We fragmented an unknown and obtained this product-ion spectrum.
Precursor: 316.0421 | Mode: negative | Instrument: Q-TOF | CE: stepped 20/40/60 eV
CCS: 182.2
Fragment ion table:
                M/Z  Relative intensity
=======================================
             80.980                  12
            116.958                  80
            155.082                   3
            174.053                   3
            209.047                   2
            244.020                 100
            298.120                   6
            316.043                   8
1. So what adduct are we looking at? [M-H]-
2. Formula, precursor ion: C13H15ClNO4S-
3. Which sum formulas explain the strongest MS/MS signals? 244.020 C10H11ClNO2S-; 116.958 C4H2ClS-; 80.980 C4HS-
4. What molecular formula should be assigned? C13H16ClNO4S
5. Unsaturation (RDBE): 6
6. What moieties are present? carboxylic acid; amide; thiophene; aryl chloride
7. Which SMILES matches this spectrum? O=C(O)CCN(CC1CCCO1)C(=O)c1ccc(Cl)s1
